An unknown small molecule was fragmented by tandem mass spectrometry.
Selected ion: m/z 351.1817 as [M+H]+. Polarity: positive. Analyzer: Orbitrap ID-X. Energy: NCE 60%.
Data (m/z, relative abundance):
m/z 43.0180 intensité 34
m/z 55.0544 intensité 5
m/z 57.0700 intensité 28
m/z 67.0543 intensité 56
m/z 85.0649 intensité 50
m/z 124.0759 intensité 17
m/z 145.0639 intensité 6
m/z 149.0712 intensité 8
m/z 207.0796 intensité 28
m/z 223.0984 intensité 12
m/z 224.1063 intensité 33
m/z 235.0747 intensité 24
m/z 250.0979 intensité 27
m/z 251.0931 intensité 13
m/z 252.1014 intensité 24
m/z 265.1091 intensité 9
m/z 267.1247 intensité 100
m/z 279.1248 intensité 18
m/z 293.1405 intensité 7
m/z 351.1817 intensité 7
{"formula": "C20H22N4O2", "groups": "methoxy, aniline nitrogen, benzene ring, pyrimidine", "smiles": "COc1cccc(Nc2nc(NCC3CCCO3)c3ccccc3n2)c1"}
